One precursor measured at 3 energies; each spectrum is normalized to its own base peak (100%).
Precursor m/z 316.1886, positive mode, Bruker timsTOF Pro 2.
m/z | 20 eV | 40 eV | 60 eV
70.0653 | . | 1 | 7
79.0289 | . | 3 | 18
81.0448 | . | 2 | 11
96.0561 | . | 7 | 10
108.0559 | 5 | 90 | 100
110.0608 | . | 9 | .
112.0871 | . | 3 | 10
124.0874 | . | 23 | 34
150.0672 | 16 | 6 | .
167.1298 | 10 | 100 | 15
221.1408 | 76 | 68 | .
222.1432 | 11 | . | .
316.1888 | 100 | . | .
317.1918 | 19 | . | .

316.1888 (C15H22N7O+) rules the low-energy spectrum, and 108.0559 (C5H6N3+) rules the high-energy one.
Adduct: [M+H]+
Fragments: 221.1408 C11H17N4O+, 167.1298 C8H15N4+, 150.0672 C7H8N3O+, 124.0874 C6H10N3+, 108.0559 C5H6N3+, 96.0561 C4H6N3+, 81.0448 C4H5N2+, 79.0289 C4H3N2+
Formula: C15H21N7O
Name: 1-[3-(propan-2-yl)-5H,6H,7H,8H-[1,2,4]triazolo[4,3-a]pyrazin-7-yl]-3-[(pyrimidin-2-yl)amino]propan-1-one
Smiles: CC(C)c1nnc2n1CCN(C(=O)CCNc1ncccn1)C2
